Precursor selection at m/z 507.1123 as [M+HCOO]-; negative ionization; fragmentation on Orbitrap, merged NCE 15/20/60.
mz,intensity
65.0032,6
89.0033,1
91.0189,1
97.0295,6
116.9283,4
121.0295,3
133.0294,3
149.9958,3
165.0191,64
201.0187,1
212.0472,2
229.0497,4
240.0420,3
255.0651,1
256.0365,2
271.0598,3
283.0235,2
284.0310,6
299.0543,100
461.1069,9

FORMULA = C22H22O11
FRAGMENTS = 461.1069 C22H21O11-; 299.0543 C16H11O6-; 284.0310 C15H8O6-; 165.0191 C8H5O4-; 133.0294 C8H5O2-; 121.0295 C7H5O2-; 97.0295 C5H5O2-; 65.0032 C4HO-
CLASS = O-methylated isoflavonoids
SMILES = COc1cc(O)c2c(=O)c(-c3ccc(O)cc3OC3OC(CO)C(O)C(O)C3O)coc2c1
